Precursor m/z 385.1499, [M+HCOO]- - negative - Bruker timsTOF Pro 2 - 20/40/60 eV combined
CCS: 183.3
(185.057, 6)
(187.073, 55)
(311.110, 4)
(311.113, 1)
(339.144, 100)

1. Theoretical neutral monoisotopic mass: 340.1511
2. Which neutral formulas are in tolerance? C18H23ClF2N2 (-0.3 ppm), C16H19F3N4O (+1.8 ppm), C15H24ClF3N2O (-3.6 ppm); 49 CHNOPSFCl formulas within 10 ppm
3. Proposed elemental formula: C16H19F3N4O
4. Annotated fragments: 339.144 C16H18F3N4O-, 187.073 C10H10F3-, 185.057 C10H8F3-
5. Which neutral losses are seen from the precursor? CH2O2 (formic acid from the adduct) to 339.144
6. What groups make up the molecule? amide; benzene ring; trifluoromethyl
7. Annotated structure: C(C)n1cnnc1CNC(=O)C(C)(C)c1cccc(C(F)(F)F)c1
